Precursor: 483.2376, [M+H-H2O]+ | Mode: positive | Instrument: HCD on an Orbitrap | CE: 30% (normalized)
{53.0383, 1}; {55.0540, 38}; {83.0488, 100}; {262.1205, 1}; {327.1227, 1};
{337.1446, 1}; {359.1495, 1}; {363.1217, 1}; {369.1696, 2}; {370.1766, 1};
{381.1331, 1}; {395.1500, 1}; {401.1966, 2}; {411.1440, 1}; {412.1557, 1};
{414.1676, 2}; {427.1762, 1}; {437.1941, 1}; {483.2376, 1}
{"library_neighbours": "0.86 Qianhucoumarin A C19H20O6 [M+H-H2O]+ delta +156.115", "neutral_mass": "500.2410", "formula": "C28H36O8", "fragments": "83.0488 C5H7O+, 55.0540 C4H7+", "rdbe": "11", "class": "Phenylpropanoids and polyketides > Tannins", "smiles": "CC=C(C)C(=O)Oc1c(OC)c(OC)cc2c1-c1c(cc(OC)c(OC)c1OC)CC(C)(O)C(C)C2", "main_genus": "Schisandra"}
